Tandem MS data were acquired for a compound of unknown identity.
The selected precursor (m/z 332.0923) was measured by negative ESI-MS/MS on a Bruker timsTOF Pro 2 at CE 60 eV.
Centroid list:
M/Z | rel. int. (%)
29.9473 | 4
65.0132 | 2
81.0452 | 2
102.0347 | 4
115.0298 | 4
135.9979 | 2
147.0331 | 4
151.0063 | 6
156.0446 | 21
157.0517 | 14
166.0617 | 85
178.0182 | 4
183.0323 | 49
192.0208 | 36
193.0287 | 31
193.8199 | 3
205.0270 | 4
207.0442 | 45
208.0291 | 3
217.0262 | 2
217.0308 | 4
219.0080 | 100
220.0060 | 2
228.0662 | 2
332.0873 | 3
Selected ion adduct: [M-H]-. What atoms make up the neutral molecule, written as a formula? C15H16ClN5O2. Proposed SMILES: CN1C(=O)CCC1C(=O)Nc1nc(-c2ccccc2Cl)nn1C.
